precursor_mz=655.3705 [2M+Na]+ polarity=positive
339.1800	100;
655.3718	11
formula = C17H24N4O2
precursor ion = C34H48N8NaO4+
fragments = 339.1800 C17H24N4NaO2+
instrument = Bruker timsTOF Pro 2
collision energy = 20 eV
ccs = 264.2
